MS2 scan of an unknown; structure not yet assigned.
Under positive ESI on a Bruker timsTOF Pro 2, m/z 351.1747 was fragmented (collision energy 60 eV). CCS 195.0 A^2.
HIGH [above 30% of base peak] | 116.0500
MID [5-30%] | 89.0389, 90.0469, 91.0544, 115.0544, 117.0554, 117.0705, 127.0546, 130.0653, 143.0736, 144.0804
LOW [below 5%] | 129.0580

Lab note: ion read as [M+H]+, so M = 351.1747 - 1.0073 = 350.1674 Da.
Accurate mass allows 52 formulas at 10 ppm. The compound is C18H26N2O3S (+2.9 ppm, 7 rings plus double bonds).
Top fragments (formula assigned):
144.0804 C10H10N+, loss of C8H17NO3S
143.0736 C10H9N+, loss of C8H18NO3S
130.0653 C9H8N+, loss of C9H19NO3S
129.0580 C9H7N+, loss of C9H20NO3S
127.0546 C10H7+, loss of C8H20N2O3S
116.0500 C8H6N+, loss of C10H21NO3S
91.0544 C7H7+, loss of C11H20N2O3S; benzyl/tropylium
90.0469 C7H6+, loss of C11H21N2O3S
89.0389 C7H5+, loss of C11H22N2O3S
Rough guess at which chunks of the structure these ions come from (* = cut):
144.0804 *c1ccc(CN(*)C2CC2)cc1
143.0736 *c1ccc(CN(*)C2CC2)cc1
91.0544 *Cc1ccc(*)cc1
90.0469 *Cc1ccc(*)cc1
The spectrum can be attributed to N-cyclopropyl-4-[(N-cyclopropylbutane-1-sulfonamido)methyl]benzamide, C18H26N2O3S, CCCCS(=O)(=O)N(Cc1ccc(C(=O)NC2CC2)cc1)C1CC1.
